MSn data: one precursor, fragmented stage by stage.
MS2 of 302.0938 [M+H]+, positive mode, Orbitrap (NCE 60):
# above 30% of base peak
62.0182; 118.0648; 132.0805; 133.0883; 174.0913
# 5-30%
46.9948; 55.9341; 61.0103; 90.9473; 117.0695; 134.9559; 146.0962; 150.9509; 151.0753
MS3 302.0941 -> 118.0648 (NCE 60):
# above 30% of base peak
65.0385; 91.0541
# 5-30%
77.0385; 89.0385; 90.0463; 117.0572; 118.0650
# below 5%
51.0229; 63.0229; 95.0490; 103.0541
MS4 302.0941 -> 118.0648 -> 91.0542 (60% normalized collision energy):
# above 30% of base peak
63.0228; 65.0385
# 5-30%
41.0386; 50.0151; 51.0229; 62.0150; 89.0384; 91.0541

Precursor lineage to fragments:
C17H17ClNO2+ -(C9H9ClO2)-> C8H8N+ -(CHN)-> C7H7+
FORMULA	C17H16ClNO2
SMILES	O=C(COc1ccccc1Cl)N1CCCc2ccccc21
NAME	1-[(2-chlorophenoxy)acetyl]-1,2,3,4-tetrahydroquinoline
